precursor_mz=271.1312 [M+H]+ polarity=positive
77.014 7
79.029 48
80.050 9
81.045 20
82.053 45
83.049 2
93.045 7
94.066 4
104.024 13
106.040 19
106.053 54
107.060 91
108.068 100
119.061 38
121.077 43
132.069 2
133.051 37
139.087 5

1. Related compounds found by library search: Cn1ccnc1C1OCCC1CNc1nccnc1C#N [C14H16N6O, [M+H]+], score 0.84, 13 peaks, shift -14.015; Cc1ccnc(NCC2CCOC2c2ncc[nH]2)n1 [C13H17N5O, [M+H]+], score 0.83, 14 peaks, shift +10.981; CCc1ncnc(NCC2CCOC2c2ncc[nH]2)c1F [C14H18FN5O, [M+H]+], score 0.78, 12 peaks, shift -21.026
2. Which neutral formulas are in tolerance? C10H23O6P (+2.6 ppm), C13H14N6O (+3.8 ppm), C10H18N6OS (-8.7 ppm), C10H24ClN2O2P (-9.1 ppm), C10H20F2N2O2S (+9.5 ppm); 27 CHNOPSFCl formulas within 10 ppm
3. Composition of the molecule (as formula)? C13H14N6O
4. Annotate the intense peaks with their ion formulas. 108.068 C6H8N2+, 107.060 C6H7N2+, 106.053 C6H6N2+
5. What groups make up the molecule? nitrile; imidazole
6. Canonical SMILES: N#Cc1nccnc1NCC1CCOC1c1ncc[nH]1
7. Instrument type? Bruker timsTOF Pro 2
8. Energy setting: 60 eV
9. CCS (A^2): 157.9
